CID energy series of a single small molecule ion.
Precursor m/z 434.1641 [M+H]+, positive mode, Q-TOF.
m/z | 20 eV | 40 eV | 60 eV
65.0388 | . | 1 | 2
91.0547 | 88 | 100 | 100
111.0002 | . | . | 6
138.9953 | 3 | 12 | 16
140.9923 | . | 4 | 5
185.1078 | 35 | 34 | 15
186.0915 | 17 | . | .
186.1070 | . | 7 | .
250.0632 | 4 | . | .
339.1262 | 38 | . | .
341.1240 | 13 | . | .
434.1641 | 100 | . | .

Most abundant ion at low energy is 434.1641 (C25H25ClN3O2+); at high energy it is 91.0547 (C7H7+).
1. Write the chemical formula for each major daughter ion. 339.1262 C20H20ClN2O+; 186.0915 C12H12NO+; 185.1078 C12H13N2+; 138.9953 C7H4ClO+; 91.0547 C7H7+
2. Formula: C25H24ClN3O2
3. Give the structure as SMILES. O=C(c1ccc(Cl)cc1)N1CCC(C(=O)N(Cc2ccccc2)c2ccncc2)CC1
